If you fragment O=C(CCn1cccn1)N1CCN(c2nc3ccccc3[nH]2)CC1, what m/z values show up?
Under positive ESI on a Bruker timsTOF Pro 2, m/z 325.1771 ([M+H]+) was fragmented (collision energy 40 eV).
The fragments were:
s above 30% of base peak:
203.1296; 257.1409
m 5-30%:
123.0562; 134.0724; 160.0878; 239.1307
w below 5%:
124.0767; 146.0720; 201.1142; 214.0987
Ion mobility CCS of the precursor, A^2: 169.9
